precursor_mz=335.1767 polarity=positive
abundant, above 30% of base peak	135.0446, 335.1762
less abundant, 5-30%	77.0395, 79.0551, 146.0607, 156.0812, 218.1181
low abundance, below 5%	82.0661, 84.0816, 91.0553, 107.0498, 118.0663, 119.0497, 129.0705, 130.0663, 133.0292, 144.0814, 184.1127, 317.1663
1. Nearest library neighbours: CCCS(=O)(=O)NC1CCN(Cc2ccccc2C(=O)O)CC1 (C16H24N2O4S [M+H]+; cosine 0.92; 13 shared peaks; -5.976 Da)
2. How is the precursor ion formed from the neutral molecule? [M+H]+
3. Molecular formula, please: C21H22N2O2
4. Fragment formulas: 218.1181 C13H16NO2+; 146.0607 C9H8NO+; 135.0446 C8H7O2+
5. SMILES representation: O=C(O)c1ccccc1CN1CCC(c2c[nH]c3ccccc23)CC1
6. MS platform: Bruker timsTOF Pro 2
7. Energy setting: stepped 20/40/60 eV
